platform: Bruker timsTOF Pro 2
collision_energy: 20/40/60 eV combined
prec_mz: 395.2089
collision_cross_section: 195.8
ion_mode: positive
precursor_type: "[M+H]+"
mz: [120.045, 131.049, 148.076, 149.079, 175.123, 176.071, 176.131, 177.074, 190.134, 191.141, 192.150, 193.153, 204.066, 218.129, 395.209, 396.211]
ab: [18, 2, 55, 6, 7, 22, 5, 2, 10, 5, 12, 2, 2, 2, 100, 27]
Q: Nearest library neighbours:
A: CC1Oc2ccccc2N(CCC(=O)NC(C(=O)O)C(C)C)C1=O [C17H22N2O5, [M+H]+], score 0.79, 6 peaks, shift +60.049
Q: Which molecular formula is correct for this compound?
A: C22H26N4O3
Q: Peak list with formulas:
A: 176.071 C10H10NO2+, 148.076 C9H10NO+, 120.045 C7H6NO+
Q: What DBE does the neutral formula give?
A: 12
Q: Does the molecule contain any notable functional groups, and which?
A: amide; lactam; benzene ring; pyridine; piperidine
Q: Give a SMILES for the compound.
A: CC1Oc2ccccc2N(CC(=O)NCc2ccnc(N3CCCCC3)c2)C1=O
Q: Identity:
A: 2-(2-methyl-3-oxo-3,4-dihydro-2H-1,4-benzoxazin-4-yl)-N-{[2-(piperidin-1-yl)pyridin-4-yl]methyl}acetamide
